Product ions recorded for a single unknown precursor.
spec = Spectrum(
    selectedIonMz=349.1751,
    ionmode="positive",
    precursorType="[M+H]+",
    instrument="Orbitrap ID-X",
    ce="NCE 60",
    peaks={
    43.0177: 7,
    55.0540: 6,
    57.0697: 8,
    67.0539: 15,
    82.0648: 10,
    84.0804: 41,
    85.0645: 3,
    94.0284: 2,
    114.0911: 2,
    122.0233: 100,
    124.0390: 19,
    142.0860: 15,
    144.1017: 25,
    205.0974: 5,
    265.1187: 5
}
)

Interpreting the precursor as [M+H]+ gives M = 349.1751 - 1.0073, i.e. 348.1678 Da.
Against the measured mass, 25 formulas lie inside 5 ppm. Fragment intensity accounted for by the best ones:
C12H25N6O4P +1.0 ppm, 98%
C16H26F2N2O2S -1.4 ppm, 96%
C18H24N2O5 -2.0 ppm, 100%
C11H21FN8O4 +2.4 ppm, 96%
C11H24N8O3S -4.0 ppm, 100%
Fragment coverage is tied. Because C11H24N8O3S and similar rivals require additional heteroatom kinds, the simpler C18H24N2O5 is chosen (-2.0 ppm; RDBE 8).
Peak-by-peak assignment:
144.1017 C7H14NO2+, loss of C11H11NO3
142.0860 C7H12NO2+, loss of C11H13NO3
124.0390 C6H6NO2+, loss of C12H19NO3
122.0233 C6H4NO2+, loss of C12H21NO3
84.0804 C5H10N+, loss of C13H15NO5; tetrahydropyridinium (piperidine type)
82.0648 C5H8N+, loss of C13H17NO5
67.0539 C5H7+, loss of C13H18N2O5
57.0697 C4H9+, loss of C14H16N2O5; butyl cation
43.0177 C2H3O+, loss of C16H22N2O4
Annotated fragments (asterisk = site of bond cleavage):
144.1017 *N1CCCCC1C(=O)OC
142.0860 *N1CCCCC1C(=O)OC
122.0233 *Oc1ccc(C(*)=O)cn1
84.0804 *C1CCCCN1*
The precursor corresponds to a C18H24N2O5 species with structure COC(=O)C1CCCCN1C(=O)c1ccc(OC2CCOCC2)nc1.
